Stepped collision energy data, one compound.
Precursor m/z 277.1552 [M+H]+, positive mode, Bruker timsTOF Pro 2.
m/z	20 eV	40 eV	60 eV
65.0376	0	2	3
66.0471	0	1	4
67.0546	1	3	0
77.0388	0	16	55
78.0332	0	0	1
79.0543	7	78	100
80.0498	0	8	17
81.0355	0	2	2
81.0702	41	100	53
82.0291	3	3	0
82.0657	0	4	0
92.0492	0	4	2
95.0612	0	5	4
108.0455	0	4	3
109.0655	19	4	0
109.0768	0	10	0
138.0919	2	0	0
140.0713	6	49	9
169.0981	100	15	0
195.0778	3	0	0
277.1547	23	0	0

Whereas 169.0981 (C8H13N2O2+) is the most intense fragment under gentle conditions, 79.0543 (C6H7+) prevails under harsh ones.
Product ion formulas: 169.0981 C8H13N2O2+, 140.0713 C7H10NO2+, 109.0655 C7H9O+, 81.0702 C6H9+, 80.0498 C5H6N+, 79.0543 C6H7+, 77.0388 C6H5+
Which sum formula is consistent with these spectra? C15H20N2O3
Proposed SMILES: COCc1cc(C2CN(C(=O)C3CC3C3CC3)C2)no1
